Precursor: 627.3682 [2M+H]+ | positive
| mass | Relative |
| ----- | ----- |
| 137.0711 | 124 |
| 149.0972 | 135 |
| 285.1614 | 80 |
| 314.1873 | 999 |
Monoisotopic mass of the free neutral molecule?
313.1790
From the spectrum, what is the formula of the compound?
C18H23N3O2
Groups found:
secondary amine, benzene ring, pyrimidine
Annotated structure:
CC(C)Oc1cccc(Cn2cnc3c(c2=O)CCNCC3)c1
Instrument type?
Bruker timsTOF Pro 2
Which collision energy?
40 eV
CCS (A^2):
238.5
